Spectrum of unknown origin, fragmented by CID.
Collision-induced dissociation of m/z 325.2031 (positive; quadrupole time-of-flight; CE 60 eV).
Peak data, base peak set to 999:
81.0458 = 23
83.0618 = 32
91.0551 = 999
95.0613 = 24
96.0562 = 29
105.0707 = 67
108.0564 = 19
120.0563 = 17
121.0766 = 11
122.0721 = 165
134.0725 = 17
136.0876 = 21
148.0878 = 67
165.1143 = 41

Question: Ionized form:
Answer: [M+H]+
Question: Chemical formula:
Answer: C19H24N4O
Question: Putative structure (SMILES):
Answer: CC(C)C(C(=O)N1CCN(c2cccnn2)CC1)c1ccccc1
